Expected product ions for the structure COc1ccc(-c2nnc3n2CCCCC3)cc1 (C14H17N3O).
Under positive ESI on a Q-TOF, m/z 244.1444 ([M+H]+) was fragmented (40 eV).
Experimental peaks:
134.061 (66%); 174.067 (13%) [C9H8N3O+]; 188.083 (21%) [C10H10N3O+]; 189.091 (100%) [C10H11N3O+]; 201.127 (17%); 202.098 (44%) [C11H12N3O+];
229.122 (18%) [C13H15N3O+]; 244.145 (49%) [C14H18N3O+]
